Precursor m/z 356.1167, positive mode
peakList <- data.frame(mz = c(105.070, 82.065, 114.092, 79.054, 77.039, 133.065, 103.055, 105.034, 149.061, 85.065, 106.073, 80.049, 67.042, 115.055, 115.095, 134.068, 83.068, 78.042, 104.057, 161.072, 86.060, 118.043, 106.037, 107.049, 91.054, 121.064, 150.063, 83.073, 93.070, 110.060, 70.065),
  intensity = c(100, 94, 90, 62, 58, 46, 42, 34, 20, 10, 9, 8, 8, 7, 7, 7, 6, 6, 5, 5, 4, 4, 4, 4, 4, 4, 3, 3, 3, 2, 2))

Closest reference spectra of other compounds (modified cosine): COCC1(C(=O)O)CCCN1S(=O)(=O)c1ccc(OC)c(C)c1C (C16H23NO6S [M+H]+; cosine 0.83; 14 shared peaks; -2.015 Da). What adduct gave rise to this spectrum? [M+H]+. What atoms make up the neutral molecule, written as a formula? C16H21NO6S. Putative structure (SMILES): O=C(O)C1(COC)CCCN1S(=O)(=O)c1ccc2c(c1)CCCO2. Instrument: Bruker timsTOF Pro 2. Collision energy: 60 eV. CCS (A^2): 174.3.
